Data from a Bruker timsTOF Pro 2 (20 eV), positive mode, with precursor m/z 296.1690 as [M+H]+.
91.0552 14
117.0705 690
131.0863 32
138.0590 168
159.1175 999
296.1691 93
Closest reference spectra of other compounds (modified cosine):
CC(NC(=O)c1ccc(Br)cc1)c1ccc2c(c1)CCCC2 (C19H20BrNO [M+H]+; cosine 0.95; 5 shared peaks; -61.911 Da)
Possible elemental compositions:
C14H19F2N5 (+3.0 ppm), C16H25NO2S (+3.8 ppm), C12H25NO7 (-4.7 ppm), C8H22ClN9O (-6.3 ppm), C13H23F2NO4 (+7.5 ppm); 14 CHNOPSFCl formulas within 10 ppm
What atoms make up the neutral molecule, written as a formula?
C16H25NO2S
Give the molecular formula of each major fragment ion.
159.1175 C12H15+; 138.0590 C4H12NO2S+; 131.0863 C10H11+; 117.0705 C9H9+
Product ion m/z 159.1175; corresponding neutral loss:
C4H11NO2S
Inferred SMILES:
CCS(=O)(=O)CCNC1CC(c2ccccc2)C1(C)C
